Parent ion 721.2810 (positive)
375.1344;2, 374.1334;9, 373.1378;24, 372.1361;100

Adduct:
[2M+Na]+
What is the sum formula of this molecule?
C17H23N3O3S
Instrument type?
Bruker timsTOF Pro 2
CE:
20 eV
Collision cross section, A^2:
263.5
